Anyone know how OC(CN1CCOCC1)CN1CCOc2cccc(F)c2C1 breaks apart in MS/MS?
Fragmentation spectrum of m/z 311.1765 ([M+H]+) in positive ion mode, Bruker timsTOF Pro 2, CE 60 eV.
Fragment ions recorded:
mz_values = { 70.066, 72.081, 100.076, 103.055, 109.045, 123.061, 125.040, 125.077, 144.102, 151.056, 153.071, 180.082 };
intensity_values = { 64, 31, 999, 27, 54, 187, 37, 22, 150, 29, 22, 49 };
assignment = ["C4H8N+", "C4H10N+", "C5H10NO+", "", "C7H6F+", "C8H8F+", "C7H6FO+", "C8H10F+", "C7H14NO2+", "C9H8FO+", "C9H10FO+", "C10H11FNO+"]
